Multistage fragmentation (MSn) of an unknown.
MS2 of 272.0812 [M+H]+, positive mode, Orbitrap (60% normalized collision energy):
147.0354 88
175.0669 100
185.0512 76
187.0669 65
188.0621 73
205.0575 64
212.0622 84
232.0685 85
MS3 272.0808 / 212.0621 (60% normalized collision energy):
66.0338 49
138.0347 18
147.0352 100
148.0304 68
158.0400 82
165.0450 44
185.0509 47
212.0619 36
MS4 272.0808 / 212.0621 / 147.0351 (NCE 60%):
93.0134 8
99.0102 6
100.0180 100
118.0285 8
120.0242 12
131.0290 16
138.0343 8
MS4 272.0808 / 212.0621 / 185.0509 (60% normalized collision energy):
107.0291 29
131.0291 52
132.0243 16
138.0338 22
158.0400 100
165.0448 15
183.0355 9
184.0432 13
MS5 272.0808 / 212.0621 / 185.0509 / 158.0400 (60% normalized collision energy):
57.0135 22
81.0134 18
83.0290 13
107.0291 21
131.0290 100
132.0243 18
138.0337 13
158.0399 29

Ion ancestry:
C12H10F4N3+, minus F3H3 gives C12H7FN3+, minus C4H3N gives C8H4FN2+
C12H10F4N3+, minus F3H3 gives C12H7FN3+, minus CHN gives C11H6FN2+, minus CHN gives C10H5FN+
formula: C12H9F4N3
smiles: Fc1ccc2ncnc(NC3CC3C(F)(F)F)c2c1
